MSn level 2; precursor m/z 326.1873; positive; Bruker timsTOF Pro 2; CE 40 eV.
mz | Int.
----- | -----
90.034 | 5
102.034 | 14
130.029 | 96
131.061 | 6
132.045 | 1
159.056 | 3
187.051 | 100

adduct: [M+H]+
neutral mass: 325.1790
formula: C19H23N3O2
name: N-[(1R,2S)-2-cyclohexylcyclopropyl]-2-(3-methyl-1,2,4-oxadiazol-5-yl)benzamide
smiles: Cc1noc(-c2ccccc2C(=O)NC2CC2C2CCCCC2)n1
